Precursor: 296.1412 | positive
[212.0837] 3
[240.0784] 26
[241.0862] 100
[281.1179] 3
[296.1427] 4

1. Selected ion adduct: [M]+
2. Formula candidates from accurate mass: C12H26ClN2O2P (-1.0 ppm), C19H20O3 (+1.7 ppm), C16H21FO4 (-2.2 ppm), C11H24N2O5S (+3.9 ppm); 13 CHNOPSFCl formulas within 5 ppm
3. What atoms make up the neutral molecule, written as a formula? C19H20O3
4. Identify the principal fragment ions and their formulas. 241.0862 C15H13O3+; 240.0784 C15H12O3+; 212.0837 C14H12O2+
5. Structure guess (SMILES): CC(C)=CCc1c(O)cc2oc3cc(C)cc(O)c3c2c1C
6. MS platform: Orbitrap ID-X
7. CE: NCE 30%
